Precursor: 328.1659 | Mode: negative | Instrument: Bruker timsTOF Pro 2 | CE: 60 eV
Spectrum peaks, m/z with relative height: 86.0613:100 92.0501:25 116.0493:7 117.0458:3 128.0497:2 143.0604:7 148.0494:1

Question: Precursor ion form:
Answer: [M-H]-
Question: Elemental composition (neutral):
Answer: C18H23N3O3
Question: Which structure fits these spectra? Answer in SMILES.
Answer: CC(C)c1nn(-c2ccccc2)cc1CNC(=O)C(C)(C)C(=O)O
Question: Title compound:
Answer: 2,2-dimethyl-2-({[1-phenyl-3-(propan-2-yl)-1H-pyrazol-4-yl]methyl}carbamoyl)acetic acid
